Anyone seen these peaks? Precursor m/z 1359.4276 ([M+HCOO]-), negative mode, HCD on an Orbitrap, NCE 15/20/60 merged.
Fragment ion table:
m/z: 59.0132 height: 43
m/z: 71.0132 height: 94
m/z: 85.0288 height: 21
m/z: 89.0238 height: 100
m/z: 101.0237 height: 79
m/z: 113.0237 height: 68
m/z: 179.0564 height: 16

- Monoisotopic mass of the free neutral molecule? 1314.4332
- Any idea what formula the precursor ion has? C49H83O43-
- How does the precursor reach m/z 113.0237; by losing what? C44H78O40
- Telltale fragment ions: 113.0237 = hexuronic-acid or hexose ring fragment; 59.0132 = acetate or sugar cross-ring ion
- Molecular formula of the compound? C48H82O41
- What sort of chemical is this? Organooxygen compounds
- What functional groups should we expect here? alcohol; glycoside
- Inferred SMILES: C1(O)C(CO)OC(COC2(COC3(COC4(CO)OC(CO)C(O)C4O)OC(CO)C(O)C3O)OC(CO)C(O)C2O)(OCC2(OCC3(OCC4(OC5OC(CO)C(O)C(O)C5O)OC(CO)C(O)C4O)OC(CO)C(O)C3O)OC(CO)C(O)C2O)C1O
- Compound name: Fructo-oligosaccharide DP8/GF7
